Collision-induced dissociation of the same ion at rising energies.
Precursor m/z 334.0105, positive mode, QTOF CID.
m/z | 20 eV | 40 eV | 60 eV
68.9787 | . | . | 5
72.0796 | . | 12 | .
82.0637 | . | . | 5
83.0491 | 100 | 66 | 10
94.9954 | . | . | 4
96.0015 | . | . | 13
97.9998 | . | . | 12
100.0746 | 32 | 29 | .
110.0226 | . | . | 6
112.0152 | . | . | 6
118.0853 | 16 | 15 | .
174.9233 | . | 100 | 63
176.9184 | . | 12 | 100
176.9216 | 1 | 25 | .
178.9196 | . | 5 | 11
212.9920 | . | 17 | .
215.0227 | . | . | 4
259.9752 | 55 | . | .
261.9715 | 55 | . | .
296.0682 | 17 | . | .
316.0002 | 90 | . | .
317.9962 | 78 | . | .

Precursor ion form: [M+H]+
Write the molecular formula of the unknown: C12H16BrNO3S
Write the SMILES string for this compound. CC(NC(=O)CCc1cc(Br)cs1)C(C)C(=O)O
